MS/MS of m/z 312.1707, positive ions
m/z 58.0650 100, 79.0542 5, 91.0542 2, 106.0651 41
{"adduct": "[M]+", "formula": "C18H22N3O2+", "smiles": "C[N+](C)(CC(=O)Nc1ccccc1)CC(=O)Nc1ccccc1", "name": "Carcainium", "instrument": "Orbitrap ID-X", "collision_energy": "60% (normalized)"}
